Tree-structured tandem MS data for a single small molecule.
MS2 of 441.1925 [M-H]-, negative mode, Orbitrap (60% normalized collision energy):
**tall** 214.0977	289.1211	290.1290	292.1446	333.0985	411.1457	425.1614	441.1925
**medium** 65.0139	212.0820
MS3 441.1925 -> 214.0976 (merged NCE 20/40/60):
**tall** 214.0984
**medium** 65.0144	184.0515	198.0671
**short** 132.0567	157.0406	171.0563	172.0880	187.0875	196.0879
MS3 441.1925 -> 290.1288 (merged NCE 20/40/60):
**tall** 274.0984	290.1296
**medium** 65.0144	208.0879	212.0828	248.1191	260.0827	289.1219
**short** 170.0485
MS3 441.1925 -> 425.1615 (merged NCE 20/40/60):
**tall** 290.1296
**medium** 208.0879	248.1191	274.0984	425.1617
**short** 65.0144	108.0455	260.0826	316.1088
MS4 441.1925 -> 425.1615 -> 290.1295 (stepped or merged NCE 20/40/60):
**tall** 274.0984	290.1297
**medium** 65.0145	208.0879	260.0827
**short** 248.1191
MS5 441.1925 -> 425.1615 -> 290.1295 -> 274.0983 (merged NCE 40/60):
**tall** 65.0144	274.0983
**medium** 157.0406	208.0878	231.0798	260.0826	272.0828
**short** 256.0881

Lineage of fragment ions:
C26H25N4O3- -(C14H13NO2)-> C12H12N3O-
C26H25N4O3- -(C8H9NO2)-> C18H16N3O-
C26H25N4O3- -(CH4)-> C25H21N4O3- -(C7H5NO2)-> C18H16N3O- -(CH4)-> C17H12N3O-
- what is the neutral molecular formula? C26H26N4O3
- SMILES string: COc1cccc(NC(=O)c2cnn3c2NC2=C(C(=O)CC(C)(C)C2)C3c2ccccc2)c1
